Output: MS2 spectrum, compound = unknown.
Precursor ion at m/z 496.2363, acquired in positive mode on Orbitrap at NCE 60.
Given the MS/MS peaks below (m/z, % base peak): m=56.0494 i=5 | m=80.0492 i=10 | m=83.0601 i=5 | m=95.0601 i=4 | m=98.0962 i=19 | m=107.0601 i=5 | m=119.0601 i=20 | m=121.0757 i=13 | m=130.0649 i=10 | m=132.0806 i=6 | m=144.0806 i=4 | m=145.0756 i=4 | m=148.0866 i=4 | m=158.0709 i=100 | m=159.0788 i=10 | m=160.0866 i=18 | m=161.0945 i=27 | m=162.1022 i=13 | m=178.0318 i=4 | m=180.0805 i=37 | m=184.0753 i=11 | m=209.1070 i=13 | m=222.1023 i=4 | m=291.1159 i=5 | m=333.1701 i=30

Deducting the [M+H]+ adduct from the precursor gives 496.2363 - 1.0073 = 495.2290 Da.
Of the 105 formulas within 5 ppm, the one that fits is C26H33N5O3S (-2.8 ppm, RDBE 13).
Top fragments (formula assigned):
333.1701 C20H21N4O+, loss of C6H13NO2S
209.1070 C14H13N2+, loss of C12H21N3O3S
162.1022 C9H12N3+, loss of C17H22N2O3S
161.0945 C9H11N3+, loss of C17H23N2O3S
160.0866 C9H10N3+, loss of C17H24N2O3S
119.0601 C7H7N2+, loss of C19H27N3O3S
98.0962 C6H12N+, loss of C20H22N4O3S
Fragmentation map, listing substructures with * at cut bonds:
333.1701 *c1ccc2c(ccn2CCC(=O)N2CCN(c3ccccn3)CC2)c1
162.1022 *N1CCN(c2ccccn2)CC1
161.0945 *N1CCN(c2ccccn2)CC1
160.0866 *N1CCN(c2ccccn2)CC1
Identification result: 3-{5-[(4-METHYLPIPERIDIN-1-YL)SULFONYL]-1H-INDOL-1-YL}-1-[4-(PYRIDIN-2-YL)PIPERAZIN-1-YL]PROPAN-1-ONE (C26H33N5O3S) with SMILES CC1CCN(S(=O)(=O)c2ccc3c(ccn3CCC(=O)N3CCN(c4ccccn4)CC3)c2)CC1.
